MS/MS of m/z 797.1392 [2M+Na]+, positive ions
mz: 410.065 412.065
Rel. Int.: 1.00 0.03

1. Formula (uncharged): C17H16F3NO4S
2. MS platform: Bruker timsTOF Pro 2
3. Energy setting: 20/40/60 eV combined
4. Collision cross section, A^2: 240.7
